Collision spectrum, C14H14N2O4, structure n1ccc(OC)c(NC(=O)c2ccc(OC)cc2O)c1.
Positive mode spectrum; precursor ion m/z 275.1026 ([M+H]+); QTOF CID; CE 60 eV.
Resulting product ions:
Product m/z    Intensity [%]  label
--------------------------------------------
69.0456        3
82.0534        3              C4H6N2+
83.0375        19
94.0292        8              C5H4NO+
110.0481       100            C5H6N2O+
125.0716       23             C6H9N2O+
